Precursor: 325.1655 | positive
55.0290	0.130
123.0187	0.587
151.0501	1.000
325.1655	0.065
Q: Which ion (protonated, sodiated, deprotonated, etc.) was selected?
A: [M+H]+
Q: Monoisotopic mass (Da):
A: 324.1586
Q: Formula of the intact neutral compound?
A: C18H20N4O2
Q: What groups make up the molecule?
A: amide; aniline nitrogen; benzene ring; pyrazole
Q: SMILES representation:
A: O=C(c1cnn2c1OCCC2)N1CCN(C2CC2)c2ccccc21
Q: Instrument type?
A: Orbitrap ID-X, MSn scans merged into one pseudo-MS2
Q: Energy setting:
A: merged NCE 15/20/40/60
